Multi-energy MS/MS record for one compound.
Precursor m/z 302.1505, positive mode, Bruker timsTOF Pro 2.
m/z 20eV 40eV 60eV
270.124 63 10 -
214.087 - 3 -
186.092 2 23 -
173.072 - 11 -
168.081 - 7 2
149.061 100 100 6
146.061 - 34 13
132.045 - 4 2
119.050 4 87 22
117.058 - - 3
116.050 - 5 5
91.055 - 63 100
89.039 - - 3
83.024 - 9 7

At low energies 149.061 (C9H9O2+) dominates the spectrum; 91.055 (C7H7+) does so at high energies.
Question: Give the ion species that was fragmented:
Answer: [M+H]+
Question: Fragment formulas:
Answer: 270.124 C15H16N3O2+; 186.092 C12H12NO+; 149.061 C9H9O2+; 146.061 C9H8NO+; 119.050 C8H7O+; 91.055 C7H7+
Question: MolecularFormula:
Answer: C16H19N3O3
Question: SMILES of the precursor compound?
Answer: COCc1ccccc1C(=O)N1CCC(c2nc(C)no2)C1
Question: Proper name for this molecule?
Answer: 5-{1-[2-(methoxymethyl)benzoyl]pyrrolidin-3-yl}-3-methyl-1,2,4-oxadiazole
